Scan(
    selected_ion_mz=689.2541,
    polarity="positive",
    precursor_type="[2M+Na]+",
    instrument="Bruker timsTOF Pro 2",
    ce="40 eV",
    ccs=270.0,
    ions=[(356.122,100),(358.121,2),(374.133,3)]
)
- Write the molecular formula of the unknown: C14H21F2N3O2S
